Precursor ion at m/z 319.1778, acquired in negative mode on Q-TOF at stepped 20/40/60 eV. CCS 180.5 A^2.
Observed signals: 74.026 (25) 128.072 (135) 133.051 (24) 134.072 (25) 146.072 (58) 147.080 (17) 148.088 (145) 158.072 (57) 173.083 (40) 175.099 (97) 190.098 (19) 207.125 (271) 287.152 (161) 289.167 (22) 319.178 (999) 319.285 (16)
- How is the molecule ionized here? [M-H]-
- Mass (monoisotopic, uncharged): 320.1848
- Formula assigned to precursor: C16H23N4O3-
- Assigned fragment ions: 287.152 C15H19N4O2-; 207.125 C10H15N4O-; 175.099 C9H11N4-; 173.083 C9H9N4-; 158.072 C9H8N3-; 148.088 C8H10N3-; 146.072 C8H8N3-; 128.072 C6H10NO2-
- Any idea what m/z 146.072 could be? C8H8N3-
- Which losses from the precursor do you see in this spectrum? CH4O (methanol) to 287.152
- What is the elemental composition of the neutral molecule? C16H24N4O3
- Unsaturation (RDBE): 7
- Annotated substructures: amide; methoxy; pyrrolidine
- SMILES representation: COC1CC(c2nc(C3CC3)n[nH]2)N(C(=O)COCC2CC2)C1
